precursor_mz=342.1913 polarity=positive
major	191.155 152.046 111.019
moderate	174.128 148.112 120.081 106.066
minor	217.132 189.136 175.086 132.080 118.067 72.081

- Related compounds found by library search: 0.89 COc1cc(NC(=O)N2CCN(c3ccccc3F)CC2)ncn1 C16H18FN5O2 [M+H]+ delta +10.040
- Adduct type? [M+H]+
- Which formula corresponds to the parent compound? C18H23N5O2
- Determine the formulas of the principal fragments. 191.155 C12H19N2+, 175.086 C10H11N2O+, 174.128 C12H16N+, 152.046 C6H6N3O2+, 148.112 C10H14N+, 132.080 C9H10N+, 120.081 C8H10N+, 106.066 C7H8N+
- Product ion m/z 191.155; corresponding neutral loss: C6H5N3O2
- Give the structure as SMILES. CCC1CN(c2ccccc2)CCN1C(=O)Nc1cc(OC)ncn1
- MS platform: Bruker timsTOF Pro 2
- Which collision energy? 40 eV
- CCS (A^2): 186.6
